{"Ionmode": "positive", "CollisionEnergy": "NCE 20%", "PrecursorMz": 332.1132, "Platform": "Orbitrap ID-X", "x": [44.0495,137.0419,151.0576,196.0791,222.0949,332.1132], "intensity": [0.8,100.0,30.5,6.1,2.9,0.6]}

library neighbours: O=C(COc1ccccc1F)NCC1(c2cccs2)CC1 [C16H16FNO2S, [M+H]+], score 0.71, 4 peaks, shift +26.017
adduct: [M+H-H2O]+
formula: C18H23NO2S2
fragments: 196.0791 C10H14NOS+; 151.0576 C9H11S+; 137.0419 C8H9S+
smiles: CC(O)c1ccc(CCNC(=O)C2(c3cccs3)CCCC2)s1
